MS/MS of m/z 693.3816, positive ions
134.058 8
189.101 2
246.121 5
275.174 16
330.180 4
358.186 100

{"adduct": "[2M+Na]+", "neutral_mass": "335.1957", "formula": "C16H25N5O3", "precursor_ion": "C32H50N10NaO6+", "smiles": "CCC1(CC)CNC(=O)C1NC(=O)c1cn(C2CCOCC2)nn1", "instrument": "Bruker timsTOF Pro 2", "collision_energy": "60 eV", "ccs": "267.4"}
